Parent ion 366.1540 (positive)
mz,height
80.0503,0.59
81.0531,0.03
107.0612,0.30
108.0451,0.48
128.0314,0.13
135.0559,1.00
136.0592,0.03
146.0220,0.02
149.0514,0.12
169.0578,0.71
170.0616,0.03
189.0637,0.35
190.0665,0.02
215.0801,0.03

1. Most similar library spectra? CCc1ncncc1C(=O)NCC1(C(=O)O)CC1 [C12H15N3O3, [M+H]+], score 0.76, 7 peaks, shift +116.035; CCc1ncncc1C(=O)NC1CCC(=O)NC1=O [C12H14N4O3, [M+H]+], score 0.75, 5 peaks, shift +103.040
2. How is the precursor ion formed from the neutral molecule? [M+H]+
3. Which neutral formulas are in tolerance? C14H27F4NOS2 (-0.8 ppm), C17H18F3N5O (+1.0 ppm), C16H29Cl2N3S (+2.2 ppm), C15H23F3N3O2P (-3.5 ppm), C9H19F4N7O4 (+8.9 ppm); 69 CHNOPSFCl formulas within 10 ppm
4. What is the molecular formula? C17H18F3N5O
5. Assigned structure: Cc1ncnc(C)c1C(=O)N1CCN(c2ncccc2C(F)(F)F)CC1
6. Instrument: Bruker timsTOF Pro 2
7. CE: 60 eV
8. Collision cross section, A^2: 185.2
